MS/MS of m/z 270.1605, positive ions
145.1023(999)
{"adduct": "[M+H]+", "formula": "C16H19N3O", "fragments": "145.1023 C11H13+", "smiles": "Cc1[nH]ncc1C(=O)NCC1CCCc2ccccc21", "instrument": "Bruker timsTOF Pro 2", "collision_energy": "20 eV", "ccs": "241.2"}
